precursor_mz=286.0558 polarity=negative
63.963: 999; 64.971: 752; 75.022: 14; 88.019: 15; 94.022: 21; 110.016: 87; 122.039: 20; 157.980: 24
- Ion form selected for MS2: [M-H]-
- Formula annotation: C12H14FNO4S
- Which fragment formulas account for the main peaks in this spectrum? 64.971 HO2S-; 63.963 O2S-
- m/z 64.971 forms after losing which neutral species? C12H12FNO2
- Candidate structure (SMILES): C(=O)(O)c1cc(F)cc(S(=O)(=O)N(CC)CC=C)c1
- Instrument: Bruker timsTOF Pro 2
- Energy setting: 60 eV
- CCS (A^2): 163.5
